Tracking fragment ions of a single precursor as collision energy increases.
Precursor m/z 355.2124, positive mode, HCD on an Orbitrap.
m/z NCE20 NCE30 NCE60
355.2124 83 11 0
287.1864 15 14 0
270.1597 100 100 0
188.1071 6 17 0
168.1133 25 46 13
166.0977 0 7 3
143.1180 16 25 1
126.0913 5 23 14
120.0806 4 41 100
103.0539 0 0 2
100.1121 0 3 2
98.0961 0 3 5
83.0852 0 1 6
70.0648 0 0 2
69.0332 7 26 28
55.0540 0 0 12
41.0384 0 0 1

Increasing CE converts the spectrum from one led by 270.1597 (C16H20N3O+) to one led by 120.0806 (C8H10N+).
Adduct	[M+H]+
Formula	C20H26N4O2
Smiles	O=C(NC(Cc1ccccc1)c1nnc(N2CCCCCC2)o1)C1CC1
